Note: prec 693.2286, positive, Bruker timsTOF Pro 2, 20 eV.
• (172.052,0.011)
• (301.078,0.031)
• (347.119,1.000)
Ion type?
[2M+H]+
Neutral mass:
346.1100
What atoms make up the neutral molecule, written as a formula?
C16H18N4O3S
Which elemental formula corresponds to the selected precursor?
C32H37N8O6S2+
Sum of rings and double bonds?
10
What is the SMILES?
CCOC(=O)C1CSCCN1C(=O)c1cccc(-c2ncn[nH]2)c1
